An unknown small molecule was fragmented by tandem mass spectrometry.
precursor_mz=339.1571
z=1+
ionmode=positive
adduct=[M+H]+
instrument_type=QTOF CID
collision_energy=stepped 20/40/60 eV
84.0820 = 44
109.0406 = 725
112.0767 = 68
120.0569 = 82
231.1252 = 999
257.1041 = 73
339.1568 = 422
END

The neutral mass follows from [M+H]+ as 339.1571 - 1.0073 = 338.1498 Da.
Accurate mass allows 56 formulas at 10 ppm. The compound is C17H18N6O2 (+2.1 ppm, 12 rings plus double bonds).
Key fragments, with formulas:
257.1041 C13H13N4O2+, loss of C4H6N2
231.1252 C12H15N4O+, loss of C5H4N2O
120.0569 C6H6N3+, loss of C11H13N3O2
112.0767 C6H10NO+, loss of C11H9N5O
109.0406 C5H5N2O+, loss of C12H14N4O
Verdict: Cc1[nH]ncc1C(=O)N1CCC(c2nc(-c3ccccn3)no2)CC1 (formula C17H18N6O2).
